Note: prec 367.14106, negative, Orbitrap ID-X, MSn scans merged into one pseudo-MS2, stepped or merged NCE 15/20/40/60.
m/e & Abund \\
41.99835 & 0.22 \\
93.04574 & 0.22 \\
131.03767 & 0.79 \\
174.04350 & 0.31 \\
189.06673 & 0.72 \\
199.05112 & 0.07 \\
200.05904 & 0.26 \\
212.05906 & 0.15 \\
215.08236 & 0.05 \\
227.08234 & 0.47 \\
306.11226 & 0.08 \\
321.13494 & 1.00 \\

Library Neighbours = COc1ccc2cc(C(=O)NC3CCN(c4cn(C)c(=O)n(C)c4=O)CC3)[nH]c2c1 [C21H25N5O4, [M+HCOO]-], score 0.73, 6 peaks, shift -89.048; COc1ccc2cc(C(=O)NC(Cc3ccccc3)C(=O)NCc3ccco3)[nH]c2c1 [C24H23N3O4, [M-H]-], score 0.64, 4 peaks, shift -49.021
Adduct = [M+HCOO]-
Formula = C18H18N4O2
Smiles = COc1ccc2cc(C(=O)NC3CN(c4ccccn4)C3)[nH]c2c1
